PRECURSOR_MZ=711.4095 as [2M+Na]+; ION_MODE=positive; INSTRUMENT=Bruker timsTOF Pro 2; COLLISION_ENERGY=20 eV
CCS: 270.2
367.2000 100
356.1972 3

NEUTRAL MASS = 344.2100
FORMULA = C20H28N2O3
